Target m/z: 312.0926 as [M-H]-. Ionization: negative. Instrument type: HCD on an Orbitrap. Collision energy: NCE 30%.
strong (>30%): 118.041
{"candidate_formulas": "C15H15N5OS (+0.5 ppm), C12H22ClFNO3P (-3.5 ppm), C10H10F3N9 (-4.0 ppm); 22 CHNOPSFCl formulas within 5 ppm", "formula": "C15H15N5OS", "fragments": "118.041 C6H4N3-", "rdbe": "11", "smiles": "CC(=NNC(=O)CCn1nnc2ccccc21)c1cccs1"}
